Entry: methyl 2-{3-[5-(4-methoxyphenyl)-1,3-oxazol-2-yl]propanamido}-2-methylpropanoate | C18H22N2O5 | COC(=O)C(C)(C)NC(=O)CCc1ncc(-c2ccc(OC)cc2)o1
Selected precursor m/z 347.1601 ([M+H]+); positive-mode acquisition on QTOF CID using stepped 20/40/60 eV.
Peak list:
103.0553 [26] | 118.0422 [47] |
133.0658 [999] | 135.0450 [79] |
147.0816 [41] | 187.0871 [36] |
188.0713 [651] | 229.0970 [44] |
230.0816 [859] | 287.1397 [118] |
315.1339 [60] | 347.1606 [229]
Ion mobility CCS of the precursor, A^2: 189.1
